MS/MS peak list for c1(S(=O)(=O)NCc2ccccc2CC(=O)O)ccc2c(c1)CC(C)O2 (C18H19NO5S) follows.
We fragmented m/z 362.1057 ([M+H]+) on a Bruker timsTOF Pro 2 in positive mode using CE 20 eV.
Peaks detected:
93.070   3 <C7H9+>
121.065   16 <C8H9O+>
133.065   11 <C9H9O+>
149.060   70 <C9H9O2+>
197.027   100 <C9H9O3S+>
214.053   7 <C9H12NO3S+>
344.096   4 <C18H18NO4S+>
